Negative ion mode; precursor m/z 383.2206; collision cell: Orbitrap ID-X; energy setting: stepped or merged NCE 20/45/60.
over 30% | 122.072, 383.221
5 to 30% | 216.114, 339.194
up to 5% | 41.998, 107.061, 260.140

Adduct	[M-H]-
Neutral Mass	384.2274
Candidate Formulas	C20H28N6O2 (+1.3 ppm), C25H33FS (-2.1 ppm), C19H32N2O6 (+4.8 ppm); 26 CHNOPSFCl formulas within 5 ppm
Formula	C20H28N6O2
Precursor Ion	C20H27N6O2-
Fragments	339.194 C18H23N6O-; 216.114 C12H14N3O-; 122.072 C6H8N3-
Diagnostic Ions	41.998 = cyanate
Smiles	[nH]1nc(C(=O)N2CCC(n3nnc4c3CCCC4)CC2)c2c1C(C)OC(C)C2
